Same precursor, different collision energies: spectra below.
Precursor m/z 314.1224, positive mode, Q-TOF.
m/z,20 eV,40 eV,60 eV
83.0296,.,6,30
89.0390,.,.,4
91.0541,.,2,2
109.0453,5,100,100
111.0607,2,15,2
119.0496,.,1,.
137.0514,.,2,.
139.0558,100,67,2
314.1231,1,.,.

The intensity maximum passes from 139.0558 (C8H8FO+) at low energy to 109.0453 (C7H6F+) at high energy.
ADDUCT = [M+H]+
FRAGMENTS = 139.0558 C8H8FO+, 111.0607 C7H8F+, 109.0453 C7H6F+, 83.0296 C5H4F+
FORMULA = C15H20FNO3S
SMILES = COc1ccc(F)cc1CS(=O)CC(=O)NC1CCCC1
